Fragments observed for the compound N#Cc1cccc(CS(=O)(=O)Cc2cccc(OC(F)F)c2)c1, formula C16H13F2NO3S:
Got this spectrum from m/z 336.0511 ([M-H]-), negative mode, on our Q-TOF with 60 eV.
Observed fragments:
- 30-100%: 106.042 115.042
- 5-30%: 95.031 102.033 114.035 114.038 118.030 119.048
